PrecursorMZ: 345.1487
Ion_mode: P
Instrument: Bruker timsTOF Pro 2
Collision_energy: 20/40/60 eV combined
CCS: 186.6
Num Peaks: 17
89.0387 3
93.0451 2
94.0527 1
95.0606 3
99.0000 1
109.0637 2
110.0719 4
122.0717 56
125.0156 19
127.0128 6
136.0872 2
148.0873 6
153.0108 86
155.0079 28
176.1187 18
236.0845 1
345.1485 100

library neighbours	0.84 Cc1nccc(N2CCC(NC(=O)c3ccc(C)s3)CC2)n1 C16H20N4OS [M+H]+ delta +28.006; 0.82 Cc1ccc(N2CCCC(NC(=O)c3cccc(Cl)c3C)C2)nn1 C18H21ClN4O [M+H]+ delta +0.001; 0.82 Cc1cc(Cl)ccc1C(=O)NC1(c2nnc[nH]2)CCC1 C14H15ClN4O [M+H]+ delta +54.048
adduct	[M+H]+
neutral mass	344.1404
candidate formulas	C20H21FO4 (-2.8 ppm), C18H21ClN4O (+3.0 ppm), C17H21N4O2P (+3.5 ppm), C16H17FN6O2 (+5.0 ppm), C19H16N6O (+8.3 ppm); 70 CHNOPSFCl formulas within 10 ppm
formula	C18H21ClN4O
precursor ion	C18H22ClN4O+
smiles	Cc1cc(N2CCC(NC(=O)c3cccc(C)c3Cl)CC2)ncn1
